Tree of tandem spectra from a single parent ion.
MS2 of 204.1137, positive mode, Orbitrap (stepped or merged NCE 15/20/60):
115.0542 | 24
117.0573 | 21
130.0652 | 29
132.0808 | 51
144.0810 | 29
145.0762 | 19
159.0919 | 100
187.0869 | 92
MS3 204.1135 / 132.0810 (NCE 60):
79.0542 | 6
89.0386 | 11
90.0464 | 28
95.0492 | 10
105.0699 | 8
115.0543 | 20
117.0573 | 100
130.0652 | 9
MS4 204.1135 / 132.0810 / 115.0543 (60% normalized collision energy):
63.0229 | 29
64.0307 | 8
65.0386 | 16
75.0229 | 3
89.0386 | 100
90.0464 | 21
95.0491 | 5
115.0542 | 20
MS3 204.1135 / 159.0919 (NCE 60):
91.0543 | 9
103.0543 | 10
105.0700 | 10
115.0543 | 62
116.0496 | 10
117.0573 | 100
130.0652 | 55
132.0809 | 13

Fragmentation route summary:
C11H14N3O+, minus C2H4N2O gives C9H10N+, minus H3N gives C9H7+
C11H14N3O+, minus CH3NO gives C10H11N2+
adduct	[M+H]+
formula	C11H13N3O
class	Indoles and derivatives / Tryptamines and derivatives
smiles	NC(=O)C(N)Cc1c[nH]c2ccccc12
name	L-Tryptophanamide
